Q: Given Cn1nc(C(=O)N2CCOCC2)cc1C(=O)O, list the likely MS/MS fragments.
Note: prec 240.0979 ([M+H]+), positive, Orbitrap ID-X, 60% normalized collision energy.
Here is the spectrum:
# Mass|Height
42.0338|17
70.0285|100
81.0445|30
109.0395|12
114.0548|30
137.0344|13
171.0401|21
240.0979|29
